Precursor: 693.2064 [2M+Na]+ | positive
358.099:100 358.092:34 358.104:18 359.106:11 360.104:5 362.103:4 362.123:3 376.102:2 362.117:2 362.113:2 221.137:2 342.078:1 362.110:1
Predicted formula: C16H15F2N3O3. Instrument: Bruker timsTOF Pro 2. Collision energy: 20 eV. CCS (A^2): 252.8.
